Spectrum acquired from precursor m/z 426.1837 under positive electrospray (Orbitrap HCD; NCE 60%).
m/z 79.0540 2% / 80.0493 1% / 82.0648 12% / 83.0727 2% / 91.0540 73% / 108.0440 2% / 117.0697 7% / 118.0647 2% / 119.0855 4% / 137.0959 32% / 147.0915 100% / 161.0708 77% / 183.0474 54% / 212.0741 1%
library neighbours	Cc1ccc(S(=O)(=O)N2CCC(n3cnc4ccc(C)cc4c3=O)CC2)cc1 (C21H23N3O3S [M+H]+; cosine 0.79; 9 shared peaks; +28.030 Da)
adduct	[M+H]+
neutral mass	425.1773
formula	C23H27N3O3S
smiles	CCCc1ccc(S(=O)(=O)N2CCC(n3cnc4c(C)cccc4c3=O)CC2)cc1
name	8-METHYL-3-[1-(4-PROPYLBENZENESULFONYL)PIPERIDIN-4-YL]-3,4-DIHYDROQUINAZOLIN-4-ONE
